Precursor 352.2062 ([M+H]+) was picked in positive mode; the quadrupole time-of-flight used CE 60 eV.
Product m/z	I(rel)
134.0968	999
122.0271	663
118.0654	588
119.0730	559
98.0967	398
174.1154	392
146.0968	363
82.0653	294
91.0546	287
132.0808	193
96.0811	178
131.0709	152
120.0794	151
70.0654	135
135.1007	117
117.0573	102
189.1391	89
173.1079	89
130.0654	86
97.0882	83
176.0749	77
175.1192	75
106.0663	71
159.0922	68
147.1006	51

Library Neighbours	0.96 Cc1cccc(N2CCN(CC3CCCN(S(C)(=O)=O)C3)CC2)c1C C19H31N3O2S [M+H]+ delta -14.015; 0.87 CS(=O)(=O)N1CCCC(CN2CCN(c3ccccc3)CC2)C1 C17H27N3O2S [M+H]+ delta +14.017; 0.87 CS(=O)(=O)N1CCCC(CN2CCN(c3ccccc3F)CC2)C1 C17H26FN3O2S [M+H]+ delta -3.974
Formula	C18H29N3O2S
Fragments	174.1154 C11H14N2+, 146.0968 C10H12N+, 134.0968 C9H12N+, 122.0271 C3H8NO2S+, 119.0730 C8H9N+, 118.0654 C8H8N+, 98.0967 C6H12N+, 82.0653 C5H8N+
Name	1-[(1-methanesulfonylpiperidin-3-yl)methyl]-4-(2-methylphenyl)piperazine
Smiles	C1C(CN2CCN(c3ccccc3C)CC2)CCCN1S(C)(=O)=O
